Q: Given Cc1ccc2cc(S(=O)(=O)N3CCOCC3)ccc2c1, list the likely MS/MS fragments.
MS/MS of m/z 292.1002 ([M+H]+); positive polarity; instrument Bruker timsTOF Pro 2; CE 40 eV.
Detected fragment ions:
(169.0769,53)
(141.0706,999) <C11H9+>
(115.0547,156)
(86.0606,27) <C4H8NO+>
